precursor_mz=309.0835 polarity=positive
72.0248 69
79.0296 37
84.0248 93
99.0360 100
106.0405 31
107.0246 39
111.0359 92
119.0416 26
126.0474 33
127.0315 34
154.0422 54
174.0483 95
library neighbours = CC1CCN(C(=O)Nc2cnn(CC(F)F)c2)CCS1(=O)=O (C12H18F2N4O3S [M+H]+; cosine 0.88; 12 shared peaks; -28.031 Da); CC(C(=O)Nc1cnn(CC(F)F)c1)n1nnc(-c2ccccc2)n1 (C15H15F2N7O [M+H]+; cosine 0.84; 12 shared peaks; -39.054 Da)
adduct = [M+H]+
candidate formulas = C10H14F2N4O3S (+2.5 ppm), C7H13ClF4N6O (-4.3 ppm), C8H16F3N2O5P (+4.3 ppm); 68 CHNOPSFCl formulas within 10 ppm
formula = C10H14F2N4O3S
fragments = 174.0483 C6H6F2N3O+, 106.0405 C5H4N3+, 79.0296 C4H3N2+
name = N-[1-(2,2-difluoroethyl)-1H-pyrazol-4-yl]-1,1-dioxo-1lambda6-thiomorpholine-4-carboxamide
smiles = O=C(Nc1cnn(CC(F)F)c1)N1CCS(=O)(=O)CC1
instrument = Bruker timsTOF Pro 2
collision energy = 60 eV
ccs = 173.4
